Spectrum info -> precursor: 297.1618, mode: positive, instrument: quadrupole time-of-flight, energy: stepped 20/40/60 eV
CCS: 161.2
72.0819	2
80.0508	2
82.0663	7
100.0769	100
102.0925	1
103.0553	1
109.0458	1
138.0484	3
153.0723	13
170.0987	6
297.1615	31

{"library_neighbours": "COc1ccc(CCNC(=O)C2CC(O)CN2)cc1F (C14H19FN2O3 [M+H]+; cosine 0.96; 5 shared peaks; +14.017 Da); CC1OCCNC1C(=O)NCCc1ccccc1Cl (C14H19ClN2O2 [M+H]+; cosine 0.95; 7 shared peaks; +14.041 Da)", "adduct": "[M+H]+", "candidate_formulas": "C15H21FN2O3 (+3.0 ppm), C8H24N8S2 (-6.8 ppm), C8H18F2N8O2 (+8.3 ppm); 25 CHNOPSFCl formulas within 10 ppm", "formula": "C15H21FN2O3", "fragments": "170.0987 C9H13FNO+, 153.0723 C9H10FO+, 100.0769 C5H10NO+, 82.0663 C5H8N+", "rdbe": "6", "groups": "amide; methoxy; secondary amine; benzene ring; morpholine; aryl fluoride", "smiles": "COc1ccc(CCNC(=O)C2NCCOC2C)cc1F"}
